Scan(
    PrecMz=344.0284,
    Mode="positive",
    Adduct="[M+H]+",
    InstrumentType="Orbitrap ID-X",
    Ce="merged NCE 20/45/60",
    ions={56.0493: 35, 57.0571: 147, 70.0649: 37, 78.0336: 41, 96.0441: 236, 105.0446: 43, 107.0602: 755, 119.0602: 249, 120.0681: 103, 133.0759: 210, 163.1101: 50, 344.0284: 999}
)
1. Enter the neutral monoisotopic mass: 343.0216
2. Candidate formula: C13H14ClN3O2S2
3. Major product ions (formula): 133.0759 C8H9N2+; 119.0602 C7H7N2+; 107.0602 C6H7N2+
4. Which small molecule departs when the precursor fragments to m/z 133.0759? C5H6ClNO2S2
5. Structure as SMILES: CN(C1CN(c2ccccn2)C1)S(=O)(=O)c1ccc(Cl)s1
